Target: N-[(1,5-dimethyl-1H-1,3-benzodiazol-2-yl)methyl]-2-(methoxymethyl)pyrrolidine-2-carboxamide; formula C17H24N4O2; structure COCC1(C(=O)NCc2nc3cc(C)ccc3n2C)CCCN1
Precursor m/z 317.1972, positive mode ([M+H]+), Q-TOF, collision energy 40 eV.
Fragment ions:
82.0653;24 C5H8N+ / 114.0919;79 C6H12NO+ / 159.0924;100 C10H11N2+ / 174.1029;9 C10H12N3+ / 176.1189;7 C10H14N3+ / 202.0979;7 C11H12N3O+
